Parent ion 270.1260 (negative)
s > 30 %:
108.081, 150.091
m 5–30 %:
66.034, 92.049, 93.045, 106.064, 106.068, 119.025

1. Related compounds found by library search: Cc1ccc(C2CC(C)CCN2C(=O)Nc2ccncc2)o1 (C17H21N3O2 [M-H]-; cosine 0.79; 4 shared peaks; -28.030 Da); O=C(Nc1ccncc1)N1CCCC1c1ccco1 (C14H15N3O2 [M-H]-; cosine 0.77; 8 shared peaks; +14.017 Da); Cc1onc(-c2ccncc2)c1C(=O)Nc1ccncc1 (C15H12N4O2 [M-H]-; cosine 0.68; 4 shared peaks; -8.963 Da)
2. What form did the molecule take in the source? [M-H]-
3. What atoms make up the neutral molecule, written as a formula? C15H17N3O2
4. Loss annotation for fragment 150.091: C6H4N2O
5. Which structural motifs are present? urea; pyridine; pyrrolidine; furan
6. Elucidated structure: Cc1ccc(C2CCCN2C(=O)Nc2ccncc2)o1
7. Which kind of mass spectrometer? Bruker timsTOF Pro 2
8. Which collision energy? 40 eV
9. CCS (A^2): 170.8
